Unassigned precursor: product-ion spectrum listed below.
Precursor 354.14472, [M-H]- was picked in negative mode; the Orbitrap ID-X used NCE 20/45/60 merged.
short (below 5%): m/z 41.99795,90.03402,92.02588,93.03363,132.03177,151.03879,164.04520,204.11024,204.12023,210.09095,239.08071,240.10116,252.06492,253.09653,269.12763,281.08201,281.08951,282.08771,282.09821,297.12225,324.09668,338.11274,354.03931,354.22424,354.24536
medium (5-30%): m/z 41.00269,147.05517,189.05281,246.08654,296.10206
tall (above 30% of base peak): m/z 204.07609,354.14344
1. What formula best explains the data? C19H21N3O4
2. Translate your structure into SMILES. COc1ccc(C2=C(C(C)=O)C(C)Nc3c2c(=O)n(C)c(=O)n3C)cc1
